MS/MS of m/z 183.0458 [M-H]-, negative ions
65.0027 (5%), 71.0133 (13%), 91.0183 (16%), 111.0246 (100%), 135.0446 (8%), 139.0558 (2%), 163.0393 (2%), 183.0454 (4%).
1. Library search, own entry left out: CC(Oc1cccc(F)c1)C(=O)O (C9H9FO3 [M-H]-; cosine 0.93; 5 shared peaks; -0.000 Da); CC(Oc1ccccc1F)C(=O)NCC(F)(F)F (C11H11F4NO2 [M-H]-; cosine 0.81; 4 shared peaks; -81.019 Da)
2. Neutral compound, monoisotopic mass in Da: 184.0536
3. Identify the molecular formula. C9H9FO3
4. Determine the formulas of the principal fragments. 111.0246 C6H4FO-; 91.0183 C6H3O-; 71.0133 C3H3O2-
5. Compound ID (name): 2-(2-fluorophenoxy)propanoic acid
6. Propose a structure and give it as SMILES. CC(Oc1ccccc1F)C(=O)O
7. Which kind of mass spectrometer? Orbitrap ID-X
8. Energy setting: merged NCE 15/20/60
